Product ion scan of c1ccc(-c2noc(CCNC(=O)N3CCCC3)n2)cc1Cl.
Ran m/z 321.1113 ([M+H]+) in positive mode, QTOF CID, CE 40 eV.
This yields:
STRONG [above 30% of base peak]: 98.060
MEDIUM [5-30%]: 72.081, 115.087, 153.022
WEAK [below 5%]: 70.029, 70.065, 179.001
